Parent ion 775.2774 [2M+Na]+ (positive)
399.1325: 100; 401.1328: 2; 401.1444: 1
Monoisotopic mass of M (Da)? 376.1423. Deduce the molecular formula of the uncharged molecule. C22H20N2O4. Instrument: Bruker timsTOF Pro 2. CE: 20 eV. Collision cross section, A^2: 254.9.
